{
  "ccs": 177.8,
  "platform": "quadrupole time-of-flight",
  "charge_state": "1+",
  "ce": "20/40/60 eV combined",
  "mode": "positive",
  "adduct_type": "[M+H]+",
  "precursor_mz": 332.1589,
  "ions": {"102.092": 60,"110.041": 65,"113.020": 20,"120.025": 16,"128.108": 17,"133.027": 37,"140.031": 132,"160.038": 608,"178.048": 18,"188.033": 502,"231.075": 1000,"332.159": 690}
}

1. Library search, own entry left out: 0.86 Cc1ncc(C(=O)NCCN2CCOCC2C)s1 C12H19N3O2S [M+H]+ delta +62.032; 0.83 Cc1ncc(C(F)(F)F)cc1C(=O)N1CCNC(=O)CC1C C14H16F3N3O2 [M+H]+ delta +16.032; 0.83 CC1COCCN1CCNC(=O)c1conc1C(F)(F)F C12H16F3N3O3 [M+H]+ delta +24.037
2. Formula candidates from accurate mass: C17H24ClF2NO (+0.5 ppm), C15H20F3N3O2 (+2.6 ppm), C8H17F4N9O (+7.3 ppm), C18H17N7 (-8.8 ppm); 45 CHNOPSFCl formulas within 10 ppm
3. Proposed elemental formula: C15H20F3N3O2
4. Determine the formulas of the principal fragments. 231.075 C10H10F3N2O+; 188.033 C8H5F3NO+; 160.038 C7H5F3N+; 102.092 C5H12NO+
5. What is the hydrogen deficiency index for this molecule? 6
6. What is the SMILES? Cc1nc(C(F)(F)F)ccc1C(=O)NCCN1CCOCC1C
